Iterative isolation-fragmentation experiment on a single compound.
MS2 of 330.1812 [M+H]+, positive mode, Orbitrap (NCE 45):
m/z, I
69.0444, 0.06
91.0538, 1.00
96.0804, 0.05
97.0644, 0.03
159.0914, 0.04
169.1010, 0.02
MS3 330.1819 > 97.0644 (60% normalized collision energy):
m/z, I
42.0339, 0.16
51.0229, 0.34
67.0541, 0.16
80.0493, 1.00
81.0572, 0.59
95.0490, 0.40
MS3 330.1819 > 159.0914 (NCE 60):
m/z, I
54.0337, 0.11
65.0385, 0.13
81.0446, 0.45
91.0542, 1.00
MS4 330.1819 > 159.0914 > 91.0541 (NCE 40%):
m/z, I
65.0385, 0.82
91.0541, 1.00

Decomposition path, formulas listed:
C18H24N3O3+ -(C12H15N3O2)-> C6H9O+
Question: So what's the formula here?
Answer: C18H23N3O3
Question: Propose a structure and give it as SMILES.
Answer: C(C1CC(O)C(NC(=O)COCc2ccccc2)C1)n1ccnc1
